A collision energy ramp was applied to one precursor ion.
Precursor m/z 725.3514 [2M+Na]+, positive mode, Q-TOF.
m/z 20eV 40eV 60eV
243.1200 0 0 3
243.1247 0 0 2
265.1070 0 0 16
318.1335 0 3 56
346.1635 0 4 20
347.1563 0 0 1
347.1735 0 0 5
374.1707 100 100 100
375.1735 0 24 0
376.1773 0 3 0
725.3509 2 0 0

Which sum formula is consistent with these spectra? C18H21N7O. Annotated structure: Cn1cnc2cc(C(=O)N3CCCC3Cn3cc(C4CC4)nn3)cnc21.
